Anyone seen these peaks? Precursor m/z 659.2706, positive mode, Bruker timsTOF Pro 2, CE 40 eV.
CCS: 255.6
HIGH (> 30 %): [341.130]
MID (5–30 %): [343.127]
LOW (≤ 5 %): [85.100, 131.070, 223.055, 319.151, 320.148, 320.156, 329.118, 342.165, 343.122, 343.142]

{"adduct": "[2M+Na]+", "formula": "C17H22N2O2S", "smiles": "C1CCCC2C1CC(C)N2S(=O)(=O)c1cc(C#N)ccc1C"}
